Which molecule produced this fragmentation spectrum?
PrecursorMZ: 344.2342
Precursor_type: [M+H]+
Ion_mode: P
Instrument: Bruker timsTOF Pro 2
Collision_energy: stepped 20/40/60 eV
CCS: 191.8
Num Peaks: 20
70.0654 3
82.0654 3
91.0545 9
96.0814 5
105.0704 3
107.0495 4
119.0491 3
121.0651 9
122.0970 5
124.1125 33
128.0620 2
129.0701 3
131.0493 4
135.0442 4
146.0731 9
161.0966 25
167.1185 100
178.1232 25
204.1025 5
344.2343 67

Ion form [M+H]+; neutral M computed as 344.2342 - 1.0073 = 343.2269.
Got 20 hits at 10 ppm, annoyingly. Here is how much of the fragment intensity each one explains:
C17H30FN3O3 -0.6 ppm, 83%
C20H29N3O2 +2.8 ppm, 100%
C15H30ClN7 +5.2 ppm, 43%
C17H33N3O2S -7.1 ppm, 78%
C13H26FN9O +7.3 ppm, 93%
Formula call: C20H29N3O2 | +2.8 ppm | RDBE 8
So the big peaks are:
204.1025 C12H14NO2+, loss of C8H16N2
178.1232 C11H16NO+, loss of C9H14N2O
167.1185 C9H15N2O+, loss of C11H15NO
161.0966 C11H13O+, loss of C9H17N3O
146.0731 C8H8N3+, loss of C12H22O2
124.1125 C8H14N+, loss of C12H16N2O2
122.0970 C8H12N+, loss of C12H18N2O2
121.0651 C8H9O+, loss of C12H21N3O
91.0545 C7H7+, loss of C13H23N3O2; benzyl/tropylium
Fragment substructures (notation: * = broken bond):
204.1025 *C(=O)N1CCC(c2ccc(OC)cc2)C1
178.1232 *N1CCC(c2ccc(OC)cc2)C1
167.1185 *C(=O)NC1CCN(C2CC2)CC1
161.0966 *CCC(C*)c1ccc(OC)cc1
Conclusion: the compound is COc1ccc(C2CCN(C(=O)NC3CCN(C4CC4)CC3)C2)cc1, formula C20H29N3O2.
Note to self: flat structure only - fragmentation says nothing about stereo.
